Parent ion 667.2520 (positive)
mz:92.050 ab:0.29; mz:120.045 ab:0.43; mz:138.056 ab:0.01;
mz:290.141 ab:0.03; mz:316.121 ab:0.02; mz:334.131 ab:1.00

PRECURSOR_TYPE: [2M+H]+
Write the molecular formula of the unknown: C18H15N5O2
Annotation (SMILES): Cc1cccnc1-c1nc(-c2cccc(-n3c(C)c[nH]c3=O)c2)no1
Compound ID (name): 5-methyl-1-{3-[5-(3-methylpyridin-2-yl)-1,2,4-oxadiazol-3-yl]phenyl}-2,3-dihydro-1H-imidazol-2-one
MS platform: Bruker timsTOF Pro 2
Energy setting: 40 eV
CCS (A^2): 253.3
